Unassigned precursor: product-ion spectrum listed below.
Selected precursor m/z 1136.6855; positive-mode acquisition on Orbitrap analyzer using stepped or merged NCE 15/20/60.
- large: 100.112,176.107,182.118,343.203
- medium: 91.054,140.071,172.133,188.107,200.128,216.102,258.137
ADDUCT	[M+NH4]+
NEUTRAL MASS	1118.6515
FRAGMENTS	176.107 C11H14NO+, 91.054 C7H7+
DIAGNOSTIC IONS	91.054 = benzyl/tropylium
FORMULA	C60H90N6O14
RDBE	19
SMILES	CC(C)CC1C(=O)OC(Cc2ccc(N3CCOCC3)cc2)C(=O)N(C)C(CC(C)C)C(=O)OC(C)C(=O)N(C)C(CC(C)C)C(=O)OC(Cc2ccc(N3CCOCC3)cc2)C(=O)N(C)C(CC(C)C)C(=O)OC(C)C(=O)N1C
NAME	Emodepside
